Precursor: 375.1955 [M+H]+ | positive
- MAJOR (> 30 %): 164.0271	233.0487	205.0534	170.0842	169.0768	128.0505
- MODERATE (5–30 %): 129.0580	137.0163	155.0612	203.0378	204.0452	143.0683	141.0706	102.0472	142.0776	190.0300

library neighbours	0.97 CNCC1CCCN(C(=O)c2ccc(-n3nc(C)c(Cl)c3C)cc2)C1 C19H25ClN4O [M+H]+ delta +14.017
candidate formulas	C20H27ClN4O (+2.4 ppm), C15H32FO7P (+3.4 ppm), C15H27FN6O2S (-4.8 ppm), C15H29F3N2O3S (+8.4 ppm), C14H26N6O6 (-8.4 ppm); 72 CHNOPSFCl formulas within 10 ppm
formula	C20H27ClN4O
fragments	233.0487 C12H10ClN2O+, 205.0534 C11H10ClN2+, 203.0378 C11H8ClN2+, 170.0842 C11H10N2+, 169.0768 C11H9N2+, 155.0612 C10H7N2+, 129.0580 C9H7N+, 128.0505 C9H6N+
smiles	CCN(C)CC1CCN(C(=O)c2ccc(-n3nc(C)c(Cl)c3C)cc2)C1
name	({1-[4-(4-chloro-3,5-dimethyl-1H-pyrazol-1-yl)benzoyl]pyrrolidin-3-yl}methyl)(ethyl)methylamine
instrument	Bruker timsTOF Pro 2
collision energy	60 eV
ccs	199.6
